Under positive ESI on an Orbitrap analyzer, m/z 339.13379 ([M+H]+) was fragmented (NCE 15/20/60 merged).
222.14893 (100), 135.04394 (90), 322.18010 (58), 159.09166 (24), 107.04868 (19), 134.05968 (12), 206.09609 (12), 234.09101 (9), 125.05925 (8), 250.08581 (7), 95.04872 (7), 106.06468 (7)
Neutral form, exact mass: 338.1267. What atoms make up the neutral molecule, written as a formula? C19H18N2O4. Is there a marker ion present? 159.09166 = tryptophan immonium; 135.04394 = methylenedioxybenzyl or methoxybenzoyl. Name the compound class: Benzenoids > Benzene and substituted derivatives > Benzoic acids and derivatives. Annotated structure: COc1ccc(C(=O)NC(Cc2c[nH]c3ccccc23)C(=O)O)cc1. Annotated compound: 3-(1H-indol-3-yl)-2-[(4-methoxybenzoyl)amino]propanoic acid.
